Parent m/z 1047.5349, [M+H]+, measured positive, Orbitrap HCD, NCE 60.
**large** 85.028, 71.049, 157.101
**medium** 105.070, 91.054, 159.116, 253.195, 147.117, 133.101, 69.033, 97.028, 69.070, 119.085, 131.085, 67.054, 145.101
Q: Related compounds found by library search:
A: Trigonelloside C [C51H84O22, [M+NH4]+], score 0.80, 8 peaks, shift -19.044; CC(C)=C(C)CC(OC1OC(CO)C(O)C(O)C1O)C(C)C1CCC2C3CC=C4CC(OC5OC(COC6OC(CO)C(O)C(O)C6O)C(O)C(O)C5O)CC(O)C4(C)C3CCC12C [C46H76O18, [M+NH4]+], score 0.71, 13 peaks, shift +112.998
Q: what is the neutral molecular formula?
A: C51H82O22
Q: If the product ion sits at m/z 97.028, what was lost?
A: C46H78O20
Q: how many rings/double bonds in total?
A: 11
Q: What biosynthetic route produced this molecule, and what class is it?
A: Terpenoids / Steroids / Furostane steroids
Q: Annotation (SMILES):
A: CC1=C(CCC(C)COC2OC(CO)C(O)C(O)C2O)OC2CC3C4CC=C5CC(OC6OC(CO)C(O)C(OC7OC(CO)C(O)C(O)C7O)C6OC6OC(C)C(O)C(O)C6O)CCC5(C)C4CCC3(C)C12
Q: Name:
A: Pseudoprotogracillin
Q: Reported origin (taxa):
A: Dioscorea futschauensis
